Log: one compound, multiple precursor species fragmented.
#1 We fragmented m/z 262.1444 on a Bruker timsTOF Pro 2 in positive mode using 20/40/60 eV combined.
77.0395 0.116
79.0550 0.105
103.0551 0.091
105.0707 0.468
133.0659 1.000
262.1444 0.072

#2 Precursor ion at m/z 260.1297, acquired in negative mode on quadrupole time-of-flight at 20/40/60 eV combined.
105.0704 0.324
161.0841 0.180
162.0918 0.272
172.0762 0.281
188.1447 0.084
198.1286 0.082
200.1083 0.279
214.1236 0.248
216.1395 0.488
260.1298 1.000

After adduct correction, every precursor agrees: 261.1371 from 262.1444 as [M+H]+, 261.1370 from 260.1297 as [M-H]-.
Chemical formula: C15H19NO3. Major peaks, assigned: from the [M+H]+ precursor, 133.0659 C9H9O+; 105.0707 C8H9+; 103.0551 C8H7+; 77.0395 C6H5+. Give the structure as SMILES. Cc1cccc(C(=O)N(CC(=O)O)CC2CC2)c1C.
